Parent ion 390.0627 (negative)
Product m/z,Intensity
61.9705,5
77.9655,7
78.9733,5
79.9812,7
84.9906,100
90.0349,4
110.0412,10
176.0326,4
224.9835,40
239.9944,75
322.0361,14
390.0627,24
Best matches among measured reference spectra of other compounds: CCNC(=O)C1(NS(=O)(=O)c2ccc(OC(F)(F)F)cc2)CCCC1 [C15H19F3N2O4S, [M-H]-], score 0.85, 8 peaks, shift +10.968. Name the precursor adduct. [M-H]-. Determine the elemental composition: C16H16F3NO5S. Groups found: alcohol; sulfonamide; benzene ring; furan; trifluoromethyl. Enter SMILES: c1cc(OC(F)(F)F)ccc1S(=O)(=O)NCC(O)(c1ccco1)C1CC1. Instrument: Orbitrap ID-X, MSn scans merged into one pseudo-MS2. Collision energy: NCE 20/30/40/45/60 merged.
